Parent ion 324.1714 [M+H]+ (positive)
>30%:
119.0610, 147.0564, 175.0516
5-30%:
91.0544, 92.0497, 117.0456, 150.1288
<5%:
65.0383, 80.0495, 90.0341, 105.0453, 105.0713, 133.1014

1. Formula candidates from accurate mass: C10H23FN7O2P (+2.0 ppm), C19H21N3O2 (+2.3 ppm), C17H26NO3P (-2.8 ppm); 28 CHNOPSFCl formulas within 10 ppm
2. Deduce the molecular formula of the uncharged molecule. C19H21N3O2
3. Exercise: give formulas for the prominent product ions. 175.0516 C9H7N2O2+, 150.1288 C10H16N+, 147.0564 C8H7N2O+, 119.0610 C7H7N2+, 117.0456 C7H5N2+, 105.0453 C6H5N2+, 92.0497 C6H6N+, 80.0495 C5H6N+
4. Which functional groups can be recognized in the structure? amide, nitrile, benzene ring, pyridine
5. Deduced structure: Cc1ccn(CC(=O)NCC(C)(C)c2ccccc2)c(=O)c1C#N
6. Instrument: Bruker timsTOF Pro 2
7. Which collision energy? 20/40/60 eV combined
8. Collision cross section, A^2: 179.3
